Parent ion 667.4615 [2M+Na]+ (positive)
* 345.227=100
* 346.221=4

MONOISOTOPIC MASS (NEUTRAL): 322.2369
What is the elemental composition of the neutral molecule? C17H30N4O2
Which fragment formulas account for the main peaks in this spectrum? 345.227 C17H30N4NaO2+
Which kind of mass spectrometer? Bruker timsTOF Pro 2
Which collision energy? 40 eV
CCS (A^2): 270.5
